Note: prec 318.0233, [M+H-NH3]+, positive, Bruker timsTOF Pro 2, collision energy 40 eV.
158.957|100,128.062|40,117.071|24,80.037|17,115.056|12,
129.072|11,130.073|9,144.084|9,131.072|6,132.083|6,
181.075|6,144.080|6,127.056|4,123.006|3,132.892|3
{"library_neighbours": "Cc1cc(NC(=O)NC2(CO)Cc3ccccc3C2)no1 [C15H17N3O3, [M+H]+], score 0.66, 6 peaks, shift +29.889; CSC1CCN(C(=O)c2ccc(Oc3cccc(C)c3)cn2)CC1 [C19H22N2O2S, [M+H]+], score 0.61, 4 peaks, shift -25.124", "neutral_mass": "334.0429", "formula": "C14H15BrN4O", "fragments": "158.957 C4H4BrN2+; 132.083 C9H10N+; 117.071 C9H9+; 115.056 C9H7+; 80.037 C4H4N2+", "name": "N-[(1R,2R)-1-amino-2,3-dihydro-1H-inden-2-yl]-2-(4-bromo-1H-pyrazol-1-yl)acetamide", "smiles": "c12ccccc1C(N)C(NC(=O)Cn1cc(Br)cn1)C2"}
